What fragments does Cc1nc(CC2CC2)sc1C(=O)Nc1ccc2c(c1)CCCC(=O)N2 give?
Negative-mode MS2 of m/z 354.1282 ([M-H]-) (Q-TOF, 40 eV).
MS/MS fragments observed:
peak_mz | int [%]
---: | ---:
70.995 | 32
152.054 | 7
157.041 | 5
159.056 | 76
173.035 | 2
183.058 | 2
201.067 | 100
Collision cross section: 209.5
